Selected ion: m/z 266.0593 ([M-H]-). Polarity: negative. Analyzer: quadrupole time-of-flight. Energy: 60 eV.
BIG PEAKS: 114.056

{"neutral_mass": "267.0662", "candidate_formulas": "C6H14ClN7OS (-1.2 ppm), C13H14ClNO3 (+1.3 ppm), C9H15F2N3S2 (-3.6 ppm), C8H14ClF4NO2 (+6.2 ppm); 27 CHNOPSFCl formulas within 10 ppm", "formula": "C13H14ClNO3", "fragments": "114.056 C5H8NO2-", "groups": "carboxylic acid, amide, benzene ring, pyrrolidine, aryl chloride", "name": "1-[2-(2-chlorophenyl)acetyl]pyrrolidine-3-carboxylic acid", "smiles": "OC(=O)C1CCN(C(=O)Cc2ccccc2Cl)C1"}
